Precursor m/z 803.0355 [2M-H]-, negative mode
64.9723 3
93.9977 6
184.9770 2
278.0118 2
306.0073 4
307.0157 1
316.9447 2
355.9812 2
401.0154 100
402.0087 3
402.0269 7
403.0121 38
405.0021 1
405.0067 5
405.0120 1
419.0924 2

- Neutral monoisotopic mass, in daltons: 402.0208
- MolecularFormula: C16H16Cl2N2O4S
- Formula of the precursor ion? C32H31Cl4N4O8S2-
- Assign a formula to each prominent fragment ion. 93.9977 CH4NO2S-
- Connectivity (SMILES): CNS(=O)(=O)c1cc(C(=O)N2CCc3c(Cl)cc(Cl)cc3C2)c(C)o1
- Which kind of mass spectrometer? Bruker timsTOF Pro 2
- Collision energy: stepped 20/40/60 eV
- Collision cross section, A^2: 260.4
